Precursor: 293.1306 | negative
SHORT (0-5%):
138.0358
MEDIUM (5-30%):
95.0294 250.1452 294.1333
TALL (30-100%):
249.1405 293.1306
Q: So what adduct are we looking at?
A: [M-H]-
Q: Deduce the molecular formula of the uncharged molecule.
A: C15H19FN2O3
Q: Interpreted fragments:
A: 249.1405 C14H18FN2O-; 138.0358 C7H5FNO-; 95.0294 C6H4F-
Q: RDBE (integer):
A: 7
Q: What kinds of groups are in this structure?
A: carboxylic acid; amide; tertiary amine; benzene ring; aryl fluoride
Q: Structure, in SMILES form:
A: CC(C(=O)O)N1CCCN(C(=O)c2ccc(F)cc2)CC1
Q: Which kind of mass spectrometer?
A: Bruker timsTOF Pro 2
Q: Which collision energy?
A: 20/40/60 eV combined
Q: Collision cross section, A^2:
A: 181.7
